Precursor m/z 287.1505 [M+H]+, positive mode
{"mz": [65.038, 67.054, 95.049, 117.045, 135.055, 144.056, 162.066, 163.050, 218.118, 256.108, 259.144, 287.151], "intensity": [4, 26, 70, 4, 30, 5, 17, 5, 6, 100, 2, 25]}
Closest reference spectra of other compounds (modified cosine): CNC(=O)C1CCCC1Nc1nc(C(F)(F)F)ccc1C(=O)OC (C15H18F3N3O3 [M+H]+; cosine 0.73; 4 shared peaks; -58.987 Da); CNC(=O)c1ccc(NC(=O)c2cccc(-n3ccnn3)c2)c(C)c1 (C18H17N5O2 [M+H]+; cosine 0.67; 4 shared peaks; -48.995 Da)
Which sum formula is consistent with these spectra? C15H18N4O2
Give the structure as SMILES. CNC(=O)C1CCCC1NC(=O)c1ccc2[nH]ccc2n1
Which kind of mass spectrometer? Orbitrap ID-X
Which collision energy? merged NCE 15/20/30/60
